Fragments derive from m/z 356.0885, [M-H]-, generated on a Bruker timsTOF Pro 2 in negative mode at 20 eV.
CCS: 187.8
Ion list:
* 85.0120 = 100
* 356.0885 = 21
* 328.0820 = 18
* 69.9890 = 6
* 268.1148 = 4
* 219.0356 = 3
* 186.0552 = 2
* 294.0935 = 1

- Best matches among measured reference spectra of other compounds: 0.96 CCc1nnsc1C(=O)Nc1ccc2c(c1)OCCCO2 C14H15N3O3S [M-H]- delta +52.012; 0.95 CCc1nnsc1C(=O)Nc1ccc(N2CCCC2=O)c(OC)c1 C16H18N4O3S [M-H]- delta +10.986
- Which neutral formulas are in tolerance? C7H19ClF3N7O2S (-1.1 ppm), C12H16ClN7O4 (+1.5 ppm), C18H16FN3O2S (+2.9 ppm), C16H18F2NO4P (+4.6 ppm), C21H15N3OS (+6.1 ppm); 102 CHNOPSFCl formulas within 10 ppm
- Composition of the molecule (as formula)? C18H16FN3O2S
- How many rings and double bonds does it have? 12
- Resolved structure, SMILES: CCc1nnsc1C(=O)Nc1cccc(OCc2ccc(F)cc2)c1
- Proposed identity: 4-ethyl-N-{3-[(4-fluorophenyl)methoxy]phenyl}-1,2,3-thiadiazole-5-carboxamide
